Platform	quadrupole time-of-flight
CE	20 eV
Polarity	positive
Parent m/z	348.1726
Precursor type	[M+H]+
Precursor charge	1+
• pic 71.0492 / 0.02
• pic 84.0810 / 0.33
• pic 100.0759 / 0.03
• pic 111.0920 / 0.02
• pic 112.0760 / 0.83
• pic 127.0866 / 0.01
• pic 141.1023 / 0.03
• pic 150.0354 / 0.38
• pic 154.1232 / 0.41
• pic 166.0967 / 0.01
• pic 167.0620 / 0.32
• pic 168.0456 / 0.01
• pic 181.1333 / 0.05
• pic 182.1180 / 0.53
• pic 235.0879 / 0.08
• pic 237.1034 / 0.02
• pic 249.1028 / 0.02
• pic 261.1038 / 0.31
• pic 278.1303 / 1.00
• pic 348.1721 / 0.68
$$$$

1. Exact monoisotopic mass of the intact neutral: 347.1645
2. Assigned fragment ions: 278.1303 C14H17FN3O2+, 167.0620 C8H8FN2O+, 154.1232 C9H16NO+, 112.0760 C6H10NO+, 84.0810 C5H10N+
3. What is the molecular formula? C18H22FN3O3
4. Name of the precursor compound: 1-(3-{3-[(3-fluorophenoxy)methyl]-1,2,4-oxadiazol-5-yl}piperidin-1-yl)butan-1-one
5. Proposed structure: CCCC(=O)N1CCCC(c2nc(COc3cccc(F)c3)no2)C1
